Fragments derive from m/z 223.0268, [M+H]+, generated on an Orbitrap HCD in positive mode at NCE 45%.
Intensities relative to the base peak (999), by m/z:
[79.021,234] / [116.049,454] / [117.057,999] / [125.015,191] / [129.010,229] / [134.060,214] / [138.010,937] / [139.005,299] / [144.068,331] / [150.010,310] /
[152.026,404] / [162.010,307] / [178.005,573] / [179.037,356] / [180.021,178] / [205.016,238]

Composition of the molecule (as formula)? C10H7ClN2O2
Which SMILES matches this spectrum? Clc1ccccc1-n1cc(C(=O)O)cn1
